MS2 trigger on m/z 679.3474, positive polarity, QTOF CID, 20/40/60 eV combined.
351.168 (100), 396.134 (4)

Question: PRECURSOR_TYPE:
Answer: [2M+Na]+
Question: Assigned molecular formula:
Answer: C19H24N2O3
Question: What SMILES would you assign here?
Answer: O=C1CCc2ccccc2N1CCC(=O)N1CCOCC1C1CC1
Question: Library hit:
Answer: 1-[3-(3-cyclopropylmorpholin-4-yl)-3-oxopropyl]-1,2,3,4-tetrahydroquinolin-2-one
